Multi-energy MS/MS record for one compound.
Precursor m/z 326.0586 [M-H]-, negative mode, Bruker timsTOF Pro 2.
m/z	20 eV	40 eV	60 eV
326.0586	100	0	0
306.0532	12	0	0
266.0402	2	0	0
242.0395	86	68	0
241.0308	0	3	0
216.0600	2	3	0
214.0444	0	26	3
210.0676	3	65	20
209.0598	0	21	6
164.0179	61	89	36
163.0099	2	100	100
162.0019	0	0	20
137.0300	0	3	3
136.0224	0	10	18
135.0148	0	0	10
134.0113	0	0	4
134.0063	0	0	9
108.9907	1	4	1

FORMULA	C14H12F3N3OS
SMILES	Cc1cc(Sc2ncccn2)ccc1NC(=O)CC(F)(F)F
